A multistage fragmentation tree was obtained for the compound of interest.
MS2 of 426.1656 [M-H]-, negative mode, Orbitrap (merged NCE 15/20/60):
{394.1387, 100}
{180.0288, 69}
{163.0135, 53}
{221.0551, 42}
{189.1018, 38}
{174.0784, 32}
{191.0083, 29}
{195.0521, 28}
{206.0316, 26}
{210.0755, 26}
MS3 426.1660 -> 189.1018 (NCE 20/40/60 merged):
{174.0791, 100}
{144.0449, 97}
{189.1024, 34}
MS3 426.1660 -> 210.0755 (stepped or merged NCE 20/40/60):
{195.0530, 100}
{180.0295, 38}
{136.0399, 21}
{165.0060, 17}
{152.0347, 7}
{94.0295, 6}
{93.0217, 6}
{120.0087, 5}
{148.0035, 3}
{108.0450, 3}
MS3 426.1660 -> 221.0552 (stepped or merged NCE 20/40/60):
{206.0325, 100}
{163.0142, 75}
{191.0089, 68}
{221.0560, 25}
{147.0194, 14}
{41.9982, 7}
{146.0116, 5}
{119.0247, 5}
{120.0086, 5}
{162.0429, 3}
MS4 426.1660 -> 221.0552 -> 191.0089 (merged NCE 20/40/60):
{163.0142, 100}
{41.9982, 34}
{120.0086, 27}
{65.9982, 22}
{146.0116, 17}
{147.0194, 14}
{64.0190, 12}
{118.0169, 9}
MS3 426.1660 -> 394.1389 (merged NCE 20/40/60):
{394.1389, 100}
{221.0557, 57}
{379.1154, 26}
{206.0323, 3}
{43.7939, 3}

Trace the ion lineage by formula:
C22H24N3O6- -(C12H15NO2)-> C10H9N2O4- -(C2H6)-> C8H3N2O4-
C22H24N3O6- -(CH4O)-> C21H20N3O5-
Q: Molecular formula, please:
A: C22H25N3O6
Q: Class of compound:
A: Benzoic acids and derivatives
Q: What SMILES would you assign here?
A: COC(=O)c1cc(OC)c(OC)cc1NC(=O)NCCc1c[nH]c2ccc(OC)cc12
